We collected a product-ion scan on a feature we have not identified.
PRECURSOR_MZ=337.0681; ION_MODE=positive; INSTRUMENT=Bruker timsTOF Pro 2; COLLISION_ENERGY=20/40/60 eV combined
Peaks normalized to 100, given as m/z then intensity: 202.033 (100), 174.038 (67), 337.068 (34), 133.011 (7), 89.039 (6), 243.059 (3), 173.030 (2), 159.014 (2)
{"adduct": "[M+H]+", "neutral_mass": "336.0602", "formula": "C15H16N2O3S2", "smiles": "Cc1nc(-c2cccc(C(=O)NC3CCS(=O)(=O)C3)c2)cs1"}
